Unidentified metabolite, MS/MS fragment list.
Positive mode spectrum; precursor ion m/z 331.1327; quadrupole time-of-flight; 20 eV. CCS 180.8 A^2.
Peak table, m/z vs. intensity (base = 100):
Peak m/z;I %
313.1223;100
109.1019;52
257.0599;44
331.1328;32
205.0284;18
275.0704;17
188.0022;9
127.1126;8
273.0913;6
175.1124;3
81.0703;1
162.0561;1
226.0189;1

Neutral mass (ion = [M+H]+): 331.1327 - 1.0073 = 330.1254 Da.
62 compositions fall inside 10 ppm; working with C14H22N2O5S (+1.5 ppm; RDBE 5).
Breaking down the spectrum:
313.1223 C14H21N2O4S+, loss of water (H2O)
275.0704 C10H15N2O5S+, loss of C4H8
257.0599 C10H13N2O4S+, loss of C4H10O
188.0022 C6H6NO4S+, loss of C8H17NO
109.1019 C8H13+, loss of C6H10N2O5S
Each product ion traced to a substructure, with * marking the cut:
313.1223 *C(C)(C)CC(NC(=O)c1ccc(S(=O)(=O)NC)o1)C(*)(C)C
275.0704 *OC(C)(C)C(*)NC(=O)c1ccc(S(=O)(=O)NC)o1
257.0599 *C(NC(=O)c1ccc(S(=O)(=O)NC)o1)C(*)(C)C
188.0022 *C(=O)c1ccc(S(=O)(=O)NC)o1
Structure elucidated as CNS(=O)(=O)c1ccc(C(=O)NC2CC(C)(C)OC2(C)C)o1; its formula is C14H22N2O5S.
